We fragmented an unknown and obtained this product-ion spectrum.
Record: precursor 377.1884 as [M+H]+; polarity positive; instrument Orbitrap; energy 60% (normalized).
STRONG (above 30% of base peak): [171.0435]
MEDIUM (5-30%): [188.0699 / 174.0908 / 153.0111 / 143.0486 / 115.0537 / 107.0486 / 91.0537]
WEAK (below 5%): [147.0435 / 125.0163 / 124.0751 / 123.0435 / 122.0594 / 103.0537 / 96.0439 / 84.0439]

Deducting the [M+H]+ adduct from the precursor gives 377.1884 - 1.0073 = 376.1811 Da.
Neutral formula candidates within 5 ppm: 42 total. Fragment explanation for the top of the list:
C15H29ClN6OS -0.2 ppm, 87%
C20H28N2O3S -2.5 ppm, 100%
C20H25FN2O4 +3.4 ppm, 96%
C17H30Cl2N4O +3.9 ppm, 81%
Only C20H28N2O3S explains m/z 153.0111, assigning it to C6H5N2OS+; C20H25FN2O4 does not.
We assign C20H28N2O3S, which fits the MS/MS peaks best (-2.5 ppm; RDBE = 8).
Given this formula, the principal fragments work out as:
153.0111 C6H5N2OS+, loss of C14H24O2
115.0537 C9H7+, loss of C11H22N2O3S
107.0486 C7H7O+, loss of C13H22N2O2S
96.0439 C5H6NO+, loss of C15H23NO2S
91.0537 C7H7+, loss of C13H22N2O3S; benzyl/tropylium
Fragment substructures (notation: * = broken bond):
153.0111 *C(=O)C1=C(C)NC(=S)NC1*
107.0486 *COc1ccccc1*
Structure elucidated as CCCCCOC(=O)C1=C(C)NC(=S)NC1c1ccccc1OCCC; its formula is C20H28N2O3S.
